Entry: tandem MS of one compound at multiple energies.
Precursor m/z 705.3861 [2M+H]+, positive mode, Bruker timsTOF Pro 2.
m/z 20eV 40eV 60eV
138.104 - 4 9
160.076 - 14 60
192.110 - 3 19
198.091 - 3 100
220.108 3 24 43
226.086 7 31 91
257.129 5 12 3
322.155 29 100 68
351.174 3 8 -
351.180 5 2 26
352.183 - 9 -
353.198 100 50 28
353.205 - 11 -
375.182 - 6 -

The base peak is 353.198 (C20H25N4O2+) when the collision energy is low and 198.091 (C13H12NO+) when it is high.
1. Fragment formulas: 353.198 C20H25N4O2+, 351.180 C20H23N4O2+, 322.155 C19H20N3O2+, 257.129 C15H17N2O2+, 226.086 C14H12NO2+, 220.108 C11H14N3O2+, 198.091 C13H12NO+, 160.076 C10H10NO+
2. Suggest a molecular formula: C20H24N4O2
3. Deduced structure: Cc1c(C2C(C(=O)N3CCCc4ccccc43)CC(=O)N2C)cnn1C
